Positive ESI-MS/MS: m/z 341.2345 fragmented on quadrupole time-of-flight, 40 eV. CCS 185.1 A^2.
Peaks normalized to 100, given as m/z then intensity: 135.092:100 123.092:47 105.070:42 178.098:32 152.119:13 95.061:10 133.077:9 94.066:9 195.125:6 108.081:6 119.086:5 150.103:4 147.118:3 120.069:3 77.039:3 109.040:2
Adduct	[M+H]+
Formula	C20H28N4O
Smiles	Cc1ccc(C(C)(C)CNC(=O)N2CCC(c3cnn(C)c3)C2)cc1
